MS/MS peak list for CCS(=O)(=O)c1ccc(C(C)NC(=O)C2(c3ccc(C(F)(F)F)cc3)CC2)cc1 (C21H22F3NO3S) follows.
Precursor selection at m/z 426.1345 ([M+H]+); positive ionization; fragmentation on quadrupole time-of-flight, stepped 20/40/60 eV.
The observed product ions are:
minor [≤ 5 %]: 187.0722
moderate [5–30 %]: 426.1347 / 167.0671 / 185.0577 / 103.0546 / 210.0728 / 93.0703 / 165.0513 / 91.0547 / 77.0391 / 202.0842
major [> 30 %]: 121.0651 / 406.1287 / 230.0791 / 159.0418 / 197.0633
